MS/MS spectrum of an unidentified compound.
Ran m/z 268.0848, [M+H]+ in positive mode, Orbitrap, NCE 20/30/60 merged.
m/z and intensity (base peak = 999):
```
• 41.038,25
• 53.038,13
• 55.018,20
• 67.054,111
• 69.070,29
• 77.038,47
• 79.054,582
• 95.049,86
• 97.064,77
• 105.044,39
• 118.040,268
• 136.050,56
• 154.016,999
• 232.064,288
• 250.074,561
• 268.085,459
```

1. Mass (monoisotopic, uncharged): 267.0775
2. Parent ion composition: C12H15ClN3O2+
3. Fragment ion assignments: 250.074 C12H13ClN3O+; 232.064 C12H11ClN3+; 154.016 C6H5ClN3+; 118.040 C6H4N3+; 97.064 C6H9O+; 95.049 C6H7O+; 79.054 C6H7+; 67.054 C5H7+
4. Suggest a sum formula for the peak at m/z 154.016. C6H5ClN3+
5. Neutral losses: H2O (water) to 250.074; H4O2 (two waters) to 232.064
6. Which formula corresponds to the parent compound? C12H14ClN3O2
7. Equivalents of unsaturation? 7
8. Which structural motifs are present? alcohol; pyrimidine; aryl chloride
9. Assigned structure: OCC1CC(n2ccc3c(Cl)ncnc32)CC1O
10. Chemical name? (1S,2S,4R)-4-(4-Chloro-7H-pyrrolo[2,3-d]pyrimidin-7-yl)-2-(hydroxymethyl)cyclopentan-1-ol
